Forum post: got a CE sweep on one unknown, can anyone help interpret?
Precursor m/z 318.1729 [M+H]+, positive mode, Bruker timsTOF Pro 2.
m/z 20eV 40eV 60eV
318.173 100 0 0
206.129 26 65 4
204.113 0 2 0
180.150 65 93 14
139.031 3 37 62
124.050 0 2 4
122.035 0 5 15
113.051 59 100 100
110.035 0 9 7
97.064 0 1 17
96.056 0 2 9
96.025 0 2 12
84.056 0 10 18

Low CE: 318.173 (C16H21FN5O+) most intense. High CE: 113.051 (C5H6FN2+) most intense.
{"formula": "C16H20FN5O", "smiles": "O=C(Nc1cc(CC2CCCCC2)n[nH]1)Nc1ccncc1F"}
